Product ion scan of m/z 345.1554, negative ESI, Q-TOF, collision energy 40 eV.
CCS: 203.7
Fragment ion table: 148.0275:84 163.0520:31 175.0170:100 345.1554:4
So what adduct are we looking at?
[M-H]-
Which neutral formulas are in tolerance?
C17H22N4O4 (-4.1 ppm), C20H24ClFN2 (+4.3 ppm), C15H29F3OS2 (+4.3 ppm), C16H30Cl2F2O (-4.3 ppm); 57 CHNOPSFCl formulas within 10 ppm
Neutral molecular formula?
C17H22N4O4
Which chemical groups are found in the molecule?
amide; urea; benzene ring; piperidine
Top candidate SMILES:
CN(C)C(=O)N1CCC(C(=O)Nc2ccc3c(c2)oc(=O)n3C)CC1
